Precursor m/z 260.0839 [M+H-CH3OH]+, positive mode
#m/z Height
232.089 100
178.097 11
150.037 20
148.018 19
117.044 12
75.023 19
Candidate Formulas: C9H18ClN7S (-1.6 ppm), C6H16ClF2N7O2 (+2.2 ppm), C13H19ClFNO3 (-3.1 ppm), C14H14FN3O3 (+3.2 ppm), C8H15FN7O2P (+6.7 ppm); 34 CHNOPSFCl formulas within 10 ppm
Formula: C14H14FN3O3
Fragments: 232.089 C12H11FN3O+, 75.023 C6H3+
Neutral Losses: CO (carbon monoxide) to 232.089
Smiles: c1(C(=O)OC)c(F)cccc1NCc1nnc(C2CC2)o1
Instrument: Bruker timsTOF Pro 2
Collision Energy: 20/40/60 eV combined
